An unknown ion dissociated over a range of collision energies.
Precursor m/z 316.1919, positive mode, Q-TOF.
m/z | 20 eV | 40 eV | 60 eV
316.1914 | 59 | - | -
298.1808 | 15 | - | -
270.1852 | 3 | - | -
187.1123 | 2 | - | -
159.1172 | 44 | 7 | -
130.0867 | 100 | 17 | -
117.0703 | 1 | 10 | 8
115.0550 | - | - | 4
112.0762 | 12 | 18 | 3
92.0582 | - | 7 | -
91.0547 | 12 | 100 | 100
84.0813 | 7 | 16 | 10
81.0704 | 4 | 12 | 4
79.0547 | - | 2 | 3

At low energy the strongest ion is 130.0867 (C6H12NO2+), but at high energy 91.0547 (C7H7+) outgrows it.
- Precursor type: [M+H]+
- Predicted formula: C19H25NO3
- Structure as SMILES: O=C(O)C1CCCN(C(=O)C2CCC(c3ccccc3)CC2)C1
